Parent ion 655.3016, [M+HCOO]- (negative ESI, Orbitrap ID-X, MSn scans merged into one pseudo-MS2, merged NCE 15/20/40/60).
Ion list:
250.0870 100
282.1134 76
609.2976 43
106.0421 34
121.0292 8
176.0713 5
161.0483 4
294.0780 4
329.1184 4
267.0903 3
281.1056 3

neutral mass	610.3043
formula	C37H42N2O6
smiles	COc1cc2c(cc1OC)C(Cc1ccc(O)c(Oc3cc4c(cc3OC)CCN(C)C4Cc3ccc(O)cc3)c1)N(C)CC2
name	Liensinine
main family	Nelumbonaceae
